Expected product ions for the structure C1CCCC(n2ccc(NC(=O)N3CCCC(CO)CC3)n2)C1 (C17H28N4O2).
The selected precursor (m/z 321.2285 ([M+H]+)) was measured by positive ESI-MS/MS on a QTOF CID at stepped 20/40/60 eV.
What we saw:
82.040 3 C3H4N3+
83.086 9 C6H11+
84.056 7 C3H6N3+
88.040 3
95.086 7 C7H11+
110.035 62 C4H4N3O+
112.113 26 C7H14N+
130.123 83 C7H16NO+
138.092 5 C8H12NO+
156.102 25 C8H14NO2+
192.114 43 C10H14N3O+
239.151 100 C11H19N4O2+
321.229 84 C17H29N4O2+
Ion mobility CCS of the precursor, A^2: 177.3
